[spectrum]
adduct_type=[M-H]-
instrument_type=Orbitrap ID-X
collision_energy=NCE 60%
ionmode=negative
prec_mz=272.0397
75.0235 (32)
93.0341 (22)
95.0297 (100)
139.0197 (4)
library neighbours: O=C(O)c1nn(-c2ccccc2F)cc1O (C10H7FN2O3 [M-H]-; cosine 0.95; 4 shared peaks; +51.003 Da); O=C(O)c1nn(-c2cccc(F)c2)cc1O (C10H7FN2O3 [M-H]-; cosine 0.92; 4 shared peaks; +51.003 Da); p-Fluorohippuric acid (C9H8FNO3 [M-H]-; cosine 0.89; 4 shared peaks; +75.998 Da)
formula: C11H12FNO4S
fragments: 95.0297 C6H4F-, 75.0235 C6H3-
smiles: O=S(=O)(c1ccccc1F)N1CCCC1C(=O)O
